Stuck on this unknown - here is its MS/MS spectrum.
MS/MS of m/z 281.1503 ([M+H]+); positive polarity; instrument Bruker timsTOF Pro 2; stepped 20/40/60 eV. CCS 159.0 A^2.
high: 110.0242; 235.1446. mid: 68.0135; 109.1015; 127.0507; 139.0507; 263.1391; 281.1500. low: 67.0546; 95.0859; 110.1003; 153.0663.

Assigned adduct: [M+H]+. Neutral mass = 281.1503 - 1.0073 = 280.1430 Da.
Q: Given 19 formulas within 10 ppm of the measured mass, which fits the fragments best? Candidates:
C14H20N2O4 +2.6 ppm, 98%
C9H21ClN6O2 +5.6 ppm, 44%
C8H21N6O3P +6.2 ppm, 50%
C12H17FN6O -6.3 ppm, 39%
Scoring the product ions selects C14H20N2O4 (mass error +2.6 ppm, RDBE 6).
Interpretation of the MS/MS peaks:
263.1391 C14H19N2O3+, loss of water (H2O)
235.1446 C13H19N2O2+, loss of formic acid (or H2O + CO) (CH2O2)
139.0507 C6H7N2O2+, loss of C8H14O2
127.0507 C5H7N2O2+, loss of C9H14O2
110.0242 C5H4NO2+, loss of C9H17NO2
109.1015 C8H13+, loss of C6H8N2O4
68.0135 C3H2NO+, loss of C11H19NO3
It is 2-methyl-2-[1-(5-methyl-1,3-oxazole-4-carbonyl)piperidin-3-yl]propanoic acid, C14H20N2O4; SMILES string Cc1ocnc1C(=O)N1CCCC(C(C)(C)C(=O)O)C1.
